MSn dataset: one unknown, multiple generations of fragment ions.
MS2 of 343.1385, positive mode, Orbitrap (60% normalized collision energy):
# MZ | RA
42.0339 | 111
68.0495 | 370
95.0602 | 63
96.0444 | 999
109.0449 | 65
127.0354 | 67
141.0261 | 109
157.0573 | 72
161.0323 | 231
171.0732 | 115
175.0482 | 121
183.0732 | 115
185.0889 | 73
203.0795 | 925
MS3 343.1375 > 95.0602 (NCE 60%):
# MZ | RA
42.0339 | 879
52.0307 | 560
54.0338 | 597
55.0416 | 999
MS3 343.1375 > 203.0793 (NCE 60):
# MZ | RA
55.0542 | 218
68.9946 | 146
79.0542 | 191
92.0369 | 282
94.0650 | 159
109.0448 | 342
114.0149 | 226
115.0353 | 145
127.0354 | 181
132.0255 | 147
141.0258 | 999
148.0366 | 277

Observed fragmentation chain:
C15H18F3N4O2+ -(C10H11F3N2O2)-> C5H7N2+
C15H18F3N4O2+ -(C6H8N2O2)-> C9H10F3N2+
Adduct: [M+H]+
Formula: C15H17F3N4O2
Smiles: Cc1cc(CNC(=O)Cn2nc(C(F)(F)F)c3c2CCCC3)on1
Name: N-[(3-methyl-1,2-oxazol-5-yl)methyl]-2-[3-(trifluoromethyl)-4,5,6,7-tetrahydro-1H-indazol-1-yl]acetamide
